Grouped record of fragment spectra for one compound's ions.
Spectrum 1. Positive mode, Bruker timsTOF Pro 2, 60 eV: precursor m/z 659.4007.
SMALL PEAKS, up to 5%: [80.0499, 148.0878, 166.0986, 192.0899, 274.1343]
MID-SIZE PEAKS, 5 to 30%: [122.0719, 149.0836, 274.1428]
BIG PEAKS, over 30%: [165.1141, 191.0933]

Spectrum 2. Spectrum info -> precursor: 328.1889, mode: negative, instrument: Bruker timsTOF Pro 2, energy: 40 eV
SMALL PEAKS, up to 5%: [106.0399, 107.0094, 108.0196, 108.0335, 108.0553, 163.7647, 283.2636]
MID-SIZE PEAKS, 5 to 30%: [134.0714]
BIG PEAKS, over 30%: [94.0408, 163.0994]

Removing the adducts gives 329.1967 from 659.4007 as [2M+H]+, 329.1962 from 328.1889 as [M-H]-.
FORMULA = C16H23N7O
FRAGMENTS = from the [2M+H]+ precursor, 274.1428 C12H16N7O+; 191.0933 C9H11N4O+; 165.1141 C8H13N4+; 149.0836 C7H9N4+; 122.0719 C6H8N3+
SMILES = CC(C)(C)n1cc(NC(=O)N2CCN(c3ncccn3)CC2)cn1
